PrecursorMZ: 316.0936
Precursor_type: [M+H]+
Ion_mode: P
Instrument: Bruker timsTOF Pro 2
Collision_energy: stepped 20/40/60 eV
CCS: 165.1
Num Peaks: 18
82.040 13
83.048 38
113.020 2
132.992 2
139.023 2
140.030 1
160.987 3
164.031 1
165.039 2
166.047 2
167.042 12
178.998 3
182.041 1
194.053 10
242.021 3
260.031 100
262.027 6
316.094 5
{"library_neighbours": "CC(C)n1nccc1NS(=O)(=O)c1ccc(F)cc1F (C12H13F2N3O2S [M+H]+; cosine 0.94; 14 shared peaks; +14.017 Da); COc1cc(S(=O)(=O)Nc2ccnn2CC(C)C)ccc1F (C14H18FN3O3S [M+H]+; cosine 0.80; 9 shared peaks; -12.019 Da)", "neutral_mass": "315.0853", "formula": "C13H15F2N3O2S", "precursor_ion": "C13H16F2N3O2S+", "fragments": "260.031 C9H8F2N3O2S+; 178.998 C6H5F2O2S+; 160.987 C6H3F2OS+; 82.040 C3H4N3+", "smiles": "CCC(C)n1nccc1NS(=O)(=O)c1cccc(F)c1F", "name": "N-[1-(butan-2-yl)-1H-pyrazol-5-yl]-2,3-difluorobenzene-1-sulfonamide"}
